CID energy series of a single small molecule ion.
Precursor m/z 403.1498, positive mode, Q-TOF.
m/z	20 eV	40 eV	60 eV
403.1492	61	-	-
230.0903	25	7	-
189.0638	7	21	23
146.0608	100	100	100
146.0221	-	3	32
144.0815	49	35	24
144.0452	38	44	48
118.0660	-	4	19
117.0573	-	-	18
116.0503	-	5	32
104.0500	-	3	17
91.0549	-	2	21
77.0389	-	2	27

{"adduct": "[M+H]+", "fragments": "230.0903 C10H11F3N3+; 189.0638 C8H8F3N2+; 146.0221 C6H3F3N+; 104.0500 C7H6N+; 77.0389 C6H5+", "formula": "C19H17F3N6O", "smiles": "O=C(c1cn(-c2ccccc2)nn1)N1CCN(c2ccc(C(F)(F)F)cn2)CC1"}
